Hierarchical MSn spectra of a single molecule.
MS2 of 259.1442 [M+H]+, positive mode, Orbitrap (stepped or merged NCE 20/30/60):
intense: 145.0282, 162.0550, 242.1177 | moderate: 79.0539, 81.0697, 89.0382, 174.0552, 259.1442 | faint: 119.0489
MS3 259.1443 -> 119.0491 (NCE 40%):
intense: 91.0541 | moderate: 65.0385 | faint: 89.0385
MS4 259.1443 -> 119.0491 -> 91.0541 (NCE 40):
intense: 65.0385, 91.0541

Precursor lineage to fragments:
C15H19N2O2+ -(C7H12N2O)-> C8H7O+ -(CO)-> C7H7+
{"formula": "C15H18N2O2", "smiles": "NCC1CCCC1NC(=O)c1cc2ccccc2o1"}
